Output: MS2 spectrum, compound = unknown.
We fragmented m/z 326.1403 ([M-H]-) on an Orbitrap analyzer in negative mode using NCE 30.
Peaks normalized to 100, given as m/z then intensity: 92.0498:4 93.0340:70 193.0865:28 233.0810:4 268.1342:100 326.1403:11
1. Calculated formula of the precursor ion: C19H20NO4-
2. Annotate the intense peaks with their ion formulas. 268.1342 C17H18NO2-, 233.0810 C13H13O4-, 93.0340 C6H5O-
3. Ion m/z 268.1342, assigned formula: C17H18NO2-
4. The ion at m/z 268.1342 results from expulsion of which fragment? C2H2O2
5. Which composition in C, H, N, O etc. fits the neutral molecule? C19H21NO4
6. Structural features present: amide, benzene ring
7. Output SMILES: O=C(COc1ccccc1)Nc1cccc(OCC2CCCO2)c1
8. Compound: 2-phenoxy-N-[3-(tetrahydro-2-furanylmethoxy)phenyl]acetamide
